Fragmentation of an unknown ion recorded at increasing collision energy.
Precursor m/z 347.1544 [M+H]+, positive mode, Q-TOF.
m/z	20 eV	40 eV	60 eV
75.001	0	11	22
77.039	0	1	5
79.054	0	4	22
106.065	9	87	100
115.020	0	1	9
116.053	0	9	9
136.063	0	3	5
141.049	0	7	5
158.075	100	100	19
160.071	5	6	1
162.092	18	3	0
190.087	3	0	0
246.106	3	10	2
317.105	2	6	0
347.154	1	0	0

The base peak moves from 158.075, C6H12N3S+, at the lowest energy to 106.065, C7H8N+, at the highest.
Identify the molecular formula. C17H22N4O2S
SMILES: CCC(=O)NC(C(=O)Nc1nnc(CC(C)C)s1)c1ccccc1
